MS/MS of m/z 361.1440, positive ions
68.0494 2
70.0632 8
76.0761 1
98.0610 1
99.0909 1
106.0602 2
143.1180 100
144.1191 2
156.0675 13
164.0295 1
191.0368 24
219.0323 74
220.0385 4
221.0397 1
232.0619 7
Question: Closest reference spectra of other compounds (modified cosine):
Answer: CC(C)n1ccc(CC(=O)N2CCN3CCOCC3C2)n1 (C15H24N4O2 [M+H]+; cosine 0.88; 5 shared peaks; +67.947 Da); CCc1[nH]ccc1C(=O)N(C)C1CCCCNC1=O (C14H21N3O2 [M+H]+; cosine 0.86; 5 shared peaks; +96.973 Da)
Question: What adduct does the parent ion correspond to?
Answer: [M+H]+
Question: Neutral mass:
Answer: 360.1353
Question: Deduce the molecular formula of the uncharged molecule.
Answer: C18H21ClN4O2
Question: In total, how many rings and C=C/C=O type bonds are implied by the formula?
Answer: 10
Question: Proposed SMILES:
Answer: c1(-c2nc(C(=O)N3CC4OCCN(C)C4C3)c(C)[nH]2)cccc(Cl)c1
Question: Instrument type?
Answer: Bruker timsTOF Pro 2
Question: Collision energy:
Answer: 40 eV
Question: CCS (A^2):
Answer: 198.3
